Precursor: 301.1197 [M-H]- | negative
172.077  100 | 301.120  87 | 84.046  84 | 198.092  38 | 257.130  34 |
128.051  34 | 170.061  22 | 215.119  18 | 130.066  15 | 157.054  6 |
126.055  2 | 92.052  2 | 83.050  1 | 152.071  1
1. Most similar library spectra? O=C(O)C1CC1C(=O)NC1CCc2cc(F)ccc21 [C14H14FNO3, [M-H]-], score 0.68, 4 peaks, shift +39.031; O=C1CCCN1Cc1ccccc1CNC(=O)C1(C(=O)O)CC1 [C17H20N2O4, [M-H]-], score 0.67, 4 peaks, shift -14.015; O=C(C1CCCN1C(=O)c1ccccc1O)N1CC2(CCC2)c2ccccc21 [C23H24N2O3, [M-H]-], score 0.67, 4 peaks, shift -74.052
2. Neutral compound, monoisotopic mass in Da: 302.1267
3. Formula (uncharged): C16H18N2O4
4. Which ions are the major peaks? 257.130 C15H17N2O2-, 198.092 C13H12NO-, 172.077 C11H10NO-, 128.051 C9H6N-, 84.046 C4H6NO-
5. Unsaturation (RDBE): 9
6. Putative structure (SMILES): c1ccc2c(c1)C(NC(=O)C1(C(=O)O)CC1)CCN2C(C)=O
7. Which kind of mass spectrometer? Bruker timsTOF Pro 2
8. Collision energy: 20/40/60 eV combined
9. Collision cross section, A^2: 176.9
